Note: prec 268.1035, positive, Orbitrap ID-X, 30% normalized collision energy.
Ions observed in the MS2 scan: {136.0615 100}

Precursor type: [M+H]+
Uncharged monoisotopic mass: 267.0968
Write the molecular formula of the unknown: C10H13N5O4
How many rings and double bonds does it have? 7
Compound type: Nucleosides, nucleotides, and analogues > Purine nucleosides
Biosynthesis-based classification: Carbohydrates / Nucleosides / Purine nucleos(t)ides
Functional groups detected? alcohol; imidazole; pyrimidine
Give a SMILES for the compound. Nc1ncnc2c1ncn2C1OC(CO)C(O)C1O
Has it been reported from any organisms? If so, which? Crocus sativus, Ophiocordyceps sinensis and 58 more
